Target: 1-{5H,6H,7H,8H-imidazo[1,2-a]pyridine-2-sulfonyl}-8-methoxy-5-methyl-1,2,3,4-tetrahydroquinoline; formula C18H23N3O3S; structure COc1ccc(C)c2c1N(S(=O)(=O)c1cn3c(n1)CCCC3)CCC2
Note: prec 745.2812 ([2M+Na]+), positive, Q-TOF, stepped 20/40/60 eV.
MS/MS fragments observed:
+++ (over 30%) at m/z 145.0742 [C7H10N2Na+] / 384.1351 [C18H23N3NaO3S+].
++ (5 to 30%) at m/z 198.0891 [C11H13NNaO+] / 745.2841.
+ (up to 5%) at m/z 209.0359.
